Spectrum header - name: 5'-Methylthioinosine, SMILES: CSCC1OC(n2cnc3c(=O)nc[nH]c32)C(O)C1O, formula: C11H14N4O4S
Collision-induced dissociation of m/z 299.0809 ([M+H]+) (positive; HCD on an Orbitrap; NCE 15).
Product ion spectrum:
[163.0425,1.000[C6H11O3S+] 145.0319,0.336[C6H9O2S+] 137.0459,0.052[C5H5N4O+] 103.0211,0.024[C4H7OS+] 97.0283,0.075[C5H5O2+] 75.0261,0.028[C3H7S+] 61.0105,0.077[C2H5S+]]
